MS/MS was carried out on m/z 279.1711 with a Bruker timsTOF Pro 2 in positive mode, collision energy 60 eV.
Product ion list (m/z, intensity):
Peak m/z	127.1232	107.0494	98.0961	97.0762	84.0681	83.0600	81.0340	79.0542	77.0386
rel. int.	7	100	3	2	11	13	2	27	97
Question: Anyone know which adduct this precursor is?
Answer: [M+H]+
Question: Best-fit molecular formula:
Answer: C15H22N2O3
Question: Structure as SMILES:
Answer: CCC(C(=O)O)N1CCN(Cc2cccc(O)c2)CC1
